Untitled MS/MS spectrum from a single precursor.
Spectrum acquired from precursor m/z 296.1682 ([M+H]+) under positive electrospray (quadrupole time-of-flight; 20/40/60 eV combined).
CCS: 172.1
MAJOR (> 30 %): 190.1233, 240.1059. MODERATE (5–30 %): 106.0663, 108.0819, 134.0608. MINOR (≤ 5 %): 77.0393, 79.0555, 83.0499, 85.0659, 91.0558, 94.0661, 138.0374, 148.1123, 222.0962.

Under [M+H]+, neutral M equals 296.1682 - 1.0073 = 295.1609 Da.
Accurate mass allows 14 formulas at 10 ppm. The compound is C16H25NO2S (+1.1 ppm, 5 rings plus double bonds).
Product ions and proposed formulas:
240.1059 C12H18NO2S+, loss of butene (C4H8)
190.1233 C12H16NO+, loss of C4H10OS
134.0608 C8H8NO+, loss of C8H18OS
108.0819 C7H10N+, loss of C9H16O2S
106.0663 C7H8N+, loss of C9H18O2S
83.0499 C5H7O+, loss of C11H19NOS
79.0555 C6H7+, loss of C10H19NO2S
Best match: CC(C)CC(=O)Nc1cccc(CS(=O)C(C)(C)C)c1 [C16H25NO2S]
